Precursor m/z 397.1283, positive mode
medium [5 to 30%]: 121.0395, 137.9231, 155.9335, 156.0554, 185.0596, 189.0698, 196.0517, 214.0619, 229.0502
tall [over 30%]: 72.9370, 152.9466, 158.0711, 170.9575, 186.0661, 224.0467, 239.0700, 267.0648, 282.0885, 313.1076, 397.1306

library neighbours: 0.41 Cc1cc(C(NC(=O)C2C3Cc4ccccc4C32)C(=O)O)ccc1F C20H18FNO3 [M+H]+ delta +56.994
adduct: [M+H-H2O]+
formula: C22H22O8
fragments: 313.1076 C18H17O5+; 282.0885 C17H14O4+; 267.0648 C16H11O4+; 239.0700 C15H11O3+; 224.0467 C14H8O3+
groups: lactone; alcohol; methoxy; benzene ring
smiles: COc1cc(C2c3cc4c(cc3C(O)C3COC(=O)C23)OCO4)cc(OC)c1OC
name: podophyllotoxin
reported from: Sinopodophyllum hexandrum, Podophyllum peltatum and others
instrument: Orbitrap ID-X, MSn scans merged into one pseudo-MS2
collision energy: NCE 20/30/40/60 merged
